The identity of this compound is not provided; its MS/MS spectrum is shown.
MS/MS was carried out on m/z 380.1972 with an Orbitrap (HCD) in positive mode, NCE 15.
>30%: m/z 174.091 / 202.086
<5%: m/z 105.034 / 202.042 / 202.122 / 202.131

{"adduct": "[M+H]+", "formula": "C22H25N3O3", "groups": "amide, benzene ring, pyrrolidine", "smiles": "c1(CC(=O)N(C)C)ccc(NC(=O)C2CCCN2C(=O)c2ccccc2)cc1"}
